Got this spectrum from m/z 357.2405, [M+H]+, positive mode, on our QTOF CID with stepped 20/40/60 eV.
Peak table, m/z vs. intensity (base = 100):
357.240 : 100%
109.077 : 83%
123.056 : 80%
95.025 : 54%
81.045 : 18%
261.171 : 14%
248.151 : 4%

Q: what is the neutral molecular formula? C19H28N6O. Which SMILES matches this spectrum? CCn1cc(C(=O)N(Cc2nccn2CC)C2CC23CCNCC3)cn1.
